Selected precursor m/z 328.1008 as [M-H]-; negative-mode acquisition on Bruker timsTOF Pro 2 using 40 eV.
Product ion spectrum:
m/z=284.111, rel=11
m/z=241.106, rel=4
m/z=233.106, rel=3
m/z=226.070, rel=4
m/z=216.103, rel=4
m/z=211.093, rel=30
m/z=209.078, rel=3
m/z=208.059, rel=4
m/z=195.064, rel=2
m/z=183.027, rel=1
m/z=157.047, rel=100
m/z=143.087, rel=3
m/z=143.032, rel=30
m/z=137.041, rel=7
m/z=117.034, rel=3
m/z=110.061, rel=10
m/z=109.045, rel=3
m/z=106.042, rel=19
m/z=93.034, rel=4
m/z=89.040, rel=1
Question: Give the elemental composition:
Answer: C15H17F2NO5
Question: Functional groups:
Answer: carboxylic acid; amide; benzene ring
Question: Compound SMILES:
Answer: O=C(O)CC(=O)NC1(c2ccc(OC(F)F)cc2)CCOCC1
Question: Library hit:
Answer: 2-({4-[4-(difluoromethoxy)phenyl]oxan-4-yl}carbamoyl)acetic acid
